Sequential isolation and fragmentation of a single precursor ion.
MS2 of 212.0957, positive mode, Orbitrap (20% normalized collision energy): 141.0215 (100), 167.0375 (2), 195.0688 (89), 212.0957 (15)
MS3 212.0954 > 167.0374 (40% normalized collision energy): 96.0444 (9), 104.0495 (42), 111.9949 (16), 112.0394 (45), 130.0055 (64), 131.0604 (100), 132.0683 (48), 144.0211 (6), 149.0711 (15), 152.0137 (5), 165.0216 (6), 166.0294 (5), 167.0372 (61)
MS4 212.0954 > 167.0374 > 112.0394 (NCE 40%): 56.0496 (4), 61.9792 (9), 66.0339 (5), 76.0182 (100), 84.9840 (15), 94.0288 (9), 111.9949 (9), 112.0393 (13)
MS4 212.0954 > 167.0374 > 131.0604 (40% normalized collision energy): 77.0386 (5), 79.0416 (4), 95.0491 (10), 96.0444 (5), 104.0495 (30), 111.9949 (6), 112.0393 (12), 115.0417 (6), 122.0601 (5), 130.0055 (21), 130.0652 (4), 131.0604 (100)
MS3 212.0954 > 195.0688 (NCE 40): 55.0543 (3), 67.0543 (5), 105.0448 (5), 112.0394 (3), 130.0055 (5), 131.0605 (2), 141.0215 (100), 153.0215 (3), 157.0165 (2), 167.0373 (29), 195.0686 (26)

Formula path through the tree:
C10H15ClN3+ -(C2H7N)-> C8H8ClN2+ -(ClH)-> C8H7N2+
C10H15ClN3+ -(H3N)-> C10H12ClN2+
- How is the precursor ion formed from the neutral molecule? [M+H]+
- Top-ranked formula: C10H14ClN3
- To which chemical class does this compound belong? Organic nitrogen compounds > Organonitrogen compounds > Amines
- In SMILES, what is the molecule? NC1CCN(c2cccc(Cl)n2)CC1
